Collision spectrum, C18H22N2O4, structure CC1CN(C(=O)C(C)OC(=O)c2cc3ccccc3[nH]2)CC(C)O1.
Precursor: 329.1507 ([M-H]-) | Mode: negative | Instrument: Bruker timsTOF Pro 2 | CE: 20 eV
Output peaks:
strong: 160.040 [C9H6NO2-],186.056 [C11H8NO2-],329.151 [C18H21N2O4-] | medium: 116.052 [C8H6N-],172.040 [C10H6NO2-],214.051 [C12H8NO3-],287.141 [C16H19N2O3-] | weak: 158.080 [C7H12NO3-]
Collision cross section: 179.1
